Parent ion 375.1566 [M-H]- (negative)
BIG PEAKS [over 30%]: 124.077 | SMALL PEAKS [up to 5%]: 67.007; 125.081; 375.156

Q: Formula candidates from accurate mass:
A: C19H24N2O6 (+1.2 ppm), C15H28F4N2S2 (+2.3 ppm), C11H28N4O8S (+2.9 ppm); 98 CHNOPSFCl formulas within 10 ppm
Q: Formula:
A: C19H24N2O6
Q: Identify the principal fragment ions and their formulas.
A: 124.077 C7H10NO-
Q: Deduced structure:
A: COc1ccc(C(CC(=O)O)NC(=O)c2cc(C(C)(C)C)on2)c(OC)c1
Q: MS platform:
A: Bruker timsTOF Pro 2
Q: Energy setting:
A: stepped 20/40/60 eV
Q: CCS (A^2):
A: 204.0
